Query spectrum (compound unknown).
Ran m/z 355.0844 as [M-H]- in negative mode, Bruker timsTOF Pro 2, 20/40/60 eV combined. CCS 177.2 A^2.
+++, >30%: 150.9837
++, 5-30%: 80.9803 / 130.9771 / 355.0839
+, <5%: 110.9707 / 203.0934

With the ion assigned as [M-H]-, the free molecule has mass 355.0844 + 1.0073 = 356.0917.
My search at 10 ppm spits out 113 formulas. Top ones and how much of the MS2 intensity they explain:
C15H15F3N4OS -0.5 ppm, 100%
C14H17ClF4N2O2 +0.6 ppm, 100%
C9H18Cl2F4N6 +3.0 ppm, 100%
C14H22F2O4S2 -3.0 ppm, 100%
C14H19F3O5S +3.2 ppm, 100%
C15H15F3N4OS and C9H18Cl2F4N6 tie on the fragments. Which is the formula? C15H15F3N4OS (-0.5 ppm, RDBE 9).
Product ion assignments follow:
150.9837 C5H2F3S-, loss of C10H12N4O
130.9771 C5HF2S-, loss of C10H13FN4O
110.9707 C5FS-, loss of C10H14F2N4O
80.9803 C4HS-, loss of C11H13F3N4O
For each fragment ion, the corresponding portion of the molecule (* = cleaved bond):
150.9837 *c1cscc1C(F)(F)F
80.9803 *c1cscc1*
Assigned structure C(NC(=O)c1cscc1C(F)(F)F)C1CCCN1c1cccnn1; molecular formula C15H15F3N4OS.
